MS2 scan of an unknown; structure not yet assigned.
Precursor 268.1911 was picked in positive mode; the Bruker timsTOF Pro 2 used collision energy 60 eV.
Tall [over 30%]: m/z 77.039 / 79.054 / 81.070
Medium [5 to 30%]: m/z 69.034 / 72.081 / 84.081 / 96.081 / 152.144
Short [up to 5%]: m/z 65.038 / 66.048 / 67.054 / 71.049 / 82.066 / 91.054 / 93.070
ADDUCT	[M+H]+
PRECURSOR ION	C15H26NO3+
FORMULA	C15H25NO3
GROUPS	amide; morpholine
SMILES	CC1(C)CN(C(=O)C2CCOC2)CC2(CCCC2)O1
